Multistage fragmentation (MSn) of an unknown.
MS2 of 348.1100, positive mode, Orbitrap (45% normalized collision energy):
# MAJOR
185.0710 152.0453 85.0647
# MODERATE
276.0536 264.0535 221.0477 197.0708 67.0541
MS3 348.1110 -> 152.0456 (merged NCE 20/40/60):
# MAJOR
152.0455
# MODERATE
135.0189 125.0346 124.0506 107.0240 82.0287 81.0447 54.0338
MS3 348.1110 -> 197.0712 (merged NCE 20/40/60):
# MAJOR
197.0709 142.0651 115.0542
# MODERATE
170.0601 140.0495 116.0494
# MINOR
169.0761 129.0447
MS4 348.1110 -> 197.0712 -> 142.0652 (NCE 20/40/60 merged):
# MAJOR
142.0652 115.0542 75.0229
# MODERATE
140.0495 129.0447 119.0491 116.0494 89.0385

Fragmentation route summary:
C17H19ClN3O3+ -(C11H13ClO)-> C6H6N3O2+
C17H19ClN3O3+ -(C5H10ClNO2)-> C12H9N2O+ -(C2HNO)-> C10H8N+
- How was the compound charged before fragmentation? [M+H]+
- Molecular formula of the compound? C17H18ClN3O3
- Proposed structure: O=C1NC2=C(C(=O)N(CC3CCCO3)C2)C(c2ccccc2Cl)N1
